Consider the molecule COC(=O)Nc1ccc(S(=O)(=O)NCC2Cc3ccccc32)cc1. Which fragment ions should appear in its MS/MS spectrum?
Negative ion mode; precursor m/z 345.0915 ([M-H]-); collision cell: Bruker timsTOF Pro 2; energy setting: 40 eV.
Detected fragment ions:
over 30%	117.0221,118.0296,149.0490,181.9916,197.0022,270.0596
5 to 30%	105.0456,132.0342,132.0814,133.0167,133.0407,134.0243,138.9858,153.9965,165.0440,177.0697,206.0979,222.0918,313.0658
up to 5%	89.0271
Collision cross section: 184.4
